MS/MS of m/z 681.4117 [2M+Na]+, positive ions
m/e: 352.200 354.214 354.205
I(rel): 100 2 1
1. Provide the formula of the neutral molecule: C19H27N3O2
2. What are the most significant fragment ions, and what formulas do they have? 352.200 C19H27N3NaO2+
3. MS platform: Bruker timsTOF Pro 2
4. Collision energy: 40 eV
5. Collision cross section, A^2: 272.8
